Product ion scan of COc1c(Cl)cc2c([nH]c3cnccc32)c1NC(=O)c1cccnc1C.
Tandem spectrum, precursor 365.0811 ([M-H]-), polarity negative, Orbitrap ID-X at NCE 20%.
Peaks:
strong: m/z 365.079 [C19H14ClN4O2-]
medium: m/z 350.056 [C18H11ClN4O2-]
weak: m/z 314.079 [C18H10N4O2-] 333.053 [C18H10ClN4O-]
